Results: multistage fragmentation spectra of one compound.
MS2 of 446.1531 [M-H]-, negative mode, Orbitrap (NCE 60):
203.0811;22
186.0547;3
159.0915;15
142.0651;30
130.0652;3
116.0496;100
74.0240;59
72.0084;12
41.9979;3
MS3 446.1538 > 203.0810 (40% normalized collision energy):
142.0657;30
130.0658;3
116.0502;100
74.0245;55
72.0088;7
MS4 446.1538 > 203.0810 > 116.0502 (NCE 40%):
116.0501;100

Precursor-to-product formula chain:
C25H24N3O3S- -(C14H13NOS)-> C11H11N2O2- -(C3H5NO2)-> C8H6N-
Question: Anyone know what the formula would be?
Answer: C25H25N3O3S
Question: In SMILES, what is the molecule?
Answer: CC(C)c1ccc(-c2nc(CC(=O)NC(Cc3c[nH]c4ccccc34)C(=O)O)cs2)cc1
Question: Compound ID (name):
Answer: (2S)-3-(1H-indol-3-yl)-2-(2-{2-[4-(propan-2-yl)phenyl]-1,3-thiazol-4-yl}acetamido)propanoic acid
